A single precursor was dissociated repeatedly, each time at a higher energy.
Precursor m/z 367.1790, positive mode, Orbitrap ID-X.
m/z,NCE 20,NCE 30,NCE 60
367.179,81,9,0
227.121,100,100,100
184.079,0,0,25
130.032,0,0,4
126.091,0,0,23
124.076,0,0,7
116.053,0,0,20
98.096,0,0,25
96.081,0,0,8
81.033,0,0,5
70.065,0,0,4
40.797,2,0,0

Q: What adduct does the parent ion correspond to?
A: [M+H]+
Q: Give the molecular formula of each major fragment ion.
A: 227.121 C11H19N2OS+, 184.079 C9H14NOS+, 126.091 C7H12NO+, 116.053 C5H10NS+, 98.096 C6H12N+
Q: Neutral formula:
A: C17H26N4O3S
Q: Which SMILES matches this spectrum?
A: C1(c2nnc(CN3CCCC(C(=O)N4CCSCC4)C3)o2)CCOC1
Q: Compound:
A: 4-(1-{[5-(oxolan-3-yl)-1,3,4-oxadiazol-2-yl]methyl}piperidine-3-carbonyl)thiomorpholine
